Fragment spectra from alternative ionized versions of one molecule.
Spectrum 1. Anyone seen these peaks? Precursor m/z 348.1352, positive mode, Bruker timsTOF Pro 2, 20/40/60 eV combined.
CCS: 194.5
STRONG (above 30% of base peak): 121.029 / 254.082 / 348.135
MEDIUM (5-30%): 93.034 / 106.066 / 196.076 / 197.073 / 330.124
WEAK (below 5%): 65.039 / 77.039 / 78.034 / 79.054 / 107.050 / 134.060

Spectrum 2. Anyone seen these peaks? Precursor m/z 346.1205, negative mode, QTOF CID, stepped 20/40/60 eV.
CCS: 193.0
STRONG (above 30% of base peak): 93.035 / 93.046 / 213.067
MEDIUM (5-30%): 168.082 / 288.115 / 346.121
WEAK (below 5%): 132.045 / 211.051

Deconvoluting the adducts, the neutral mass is 347.1279 from 348.1352 as [M+H]+, 347.1278 from 346.1205 as [M-H]-.
formula: C20H17N3O3
fragments: from the [M+H]+ precursor, 330.124 C20H16N3O2+; 254.082 C15H12NO3+; 121.029 C7H5O2+; 106.066 C7H8N+; 93.034 C6H5O+
smiles: O=C(COc1ccc(C(=O)Nc2ccccn2)cc1)Nc1ccccc1
name: 4-[(phenylcarbamoyl)methoxy]-N-(pyridin-2-yl)benzamide
